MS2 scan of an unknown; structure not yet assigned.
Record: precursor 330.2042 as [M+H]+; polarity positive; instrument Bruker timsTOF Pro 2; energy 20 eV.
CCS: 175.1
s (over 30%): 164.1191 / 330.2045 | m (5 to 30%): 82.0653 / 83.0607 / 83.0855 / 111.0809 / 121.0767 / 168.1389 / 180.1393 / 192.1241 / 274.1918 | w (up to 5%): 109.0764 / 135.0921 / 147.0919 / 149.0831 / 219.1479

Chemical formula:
C16H23N7O
Inferred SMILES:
O=C(CC1CCCC1)N1CCCN(c2ccc3nnnn3n2)CC1
